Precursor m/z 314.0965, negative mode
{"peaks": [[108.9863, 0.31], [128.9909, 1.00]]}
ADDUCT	[M-H]-
CANDIDATE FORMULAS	C15H19ClFNO3 (+0.1 ppm), C10H20Cl2FN5O (+2.8 ppm), C12H20ClF2NO4 (-3.5 ppm), C13H19Cl2N5 (+6.4 ppm); 47 CHNOPSFCl formulas within 10 ppm
FORMULA	C15H19ClFNO3
FRAGMENTS	128.9909 C6H3ClF-
SMILES	c1cc(Cl)cc(F)c1CNCC(C(=O)O)C1CCOCC1
INSTRUMENT	Bruker timsTOF Pro 2
COLLISION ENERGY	40 eV
CCS	176.4
